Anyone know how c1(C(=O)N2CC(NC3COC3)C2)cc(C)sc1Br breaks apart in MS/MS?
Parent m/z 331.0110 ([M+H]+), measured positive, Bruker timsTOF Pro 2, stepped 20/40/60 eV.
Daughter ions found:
DOMINANT (over 30%) | 202.9163 [C6H4BrOS+]
INTERMEDIATE (5 to 30%) | 96.0033 [C5H4S+] / 112.0759 [C6H10NO+] / 130.9492 / 174.9213 [C5H4BrS+] / 219.9431 [C6H7BrNOS+] / 331.0114 [C12H16BrN2O2S+]
